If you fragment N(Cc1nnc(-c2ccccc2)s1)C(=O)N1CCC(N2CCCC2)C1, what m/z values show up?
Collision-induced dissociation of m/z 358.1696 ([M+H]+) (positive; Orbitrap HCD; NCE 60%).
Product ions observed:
113.107 100 C6H13N2+
141.139 48 C8H17N2+
70.065 36 C4H8N+
121.011 32
139.087 28 C7H11N2O+
175.033 19 C9H7N2S+
72.081 11 C4H10N+
124.112 11 C8H14N+
96.081 11 C6H10N+
84.081 7 C5H10N+
82.065 4 C5H8N+
112.112 4 C7H14N+
